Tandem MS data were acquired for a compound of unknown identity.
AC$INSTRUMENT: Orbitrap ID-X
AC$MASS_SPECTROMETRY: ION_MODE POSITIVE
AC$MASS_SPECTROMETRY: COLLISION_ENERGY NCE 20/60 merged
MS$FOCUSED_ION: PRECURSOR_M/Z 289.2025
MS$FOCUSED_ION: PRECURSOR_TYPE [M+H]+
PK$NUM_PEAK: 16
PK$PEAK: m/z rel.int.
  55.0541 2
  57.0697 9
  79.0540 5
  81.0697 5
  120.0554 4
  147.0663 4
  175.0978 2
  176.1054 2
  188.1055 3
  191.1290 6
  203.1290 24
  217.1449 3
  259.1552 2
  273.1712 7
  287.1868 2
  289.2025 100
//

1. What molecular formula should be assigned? C16H24N4O
2. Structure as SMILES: CC(C)(C)c1cc2c(N3CCC(CO)CC3)nccn2n1
